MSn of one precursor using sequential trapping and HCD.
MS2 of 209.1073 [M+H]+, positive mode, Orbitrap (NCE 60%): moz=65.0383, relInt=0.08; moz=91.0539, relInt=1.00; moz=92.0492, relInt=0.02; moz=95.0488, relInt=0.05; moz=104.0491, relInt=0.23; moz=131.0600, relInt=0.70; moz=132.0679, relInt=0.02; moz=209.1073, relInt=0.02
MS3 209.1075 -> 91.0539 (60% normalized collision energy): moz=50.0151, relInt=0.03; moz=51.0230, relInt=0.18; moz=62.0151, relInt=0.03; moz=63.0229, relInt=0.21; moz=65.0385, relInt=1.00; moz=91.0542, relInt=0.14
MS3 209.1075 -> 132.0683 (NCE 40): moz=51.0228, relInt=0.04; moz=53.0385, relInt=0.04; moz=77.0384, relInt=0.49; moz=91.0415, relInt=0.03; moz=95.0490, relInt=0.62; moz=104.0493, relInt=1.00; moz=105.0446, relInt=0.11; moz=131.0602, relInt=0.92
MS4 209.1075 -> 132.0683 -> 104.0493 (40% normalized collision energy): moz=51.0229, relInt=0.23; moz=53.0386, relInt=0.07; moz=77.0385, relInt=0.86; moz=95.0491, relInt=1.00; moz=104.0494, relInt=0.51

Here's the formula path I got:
C14H13N2+ -(C7H6N2)-> C7H7+
C14H13N2+ -(C6H5)-> C8H8N2+ -(CH2N)-> C7H6N+
Q: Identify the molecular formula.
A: C14H12N2
Q: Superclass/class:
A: Benzimidazoles
Q: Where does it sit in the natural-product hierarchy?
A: Alkaloids; Anthranilic acid alkaloids; Phenazine alkaloids
Q: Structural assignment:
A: c1ccc(Cc2nc3ccccc3[nH]2)cc1
Q: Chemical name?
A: Bendazol
Q: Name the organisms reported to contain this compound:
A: Illicium verum
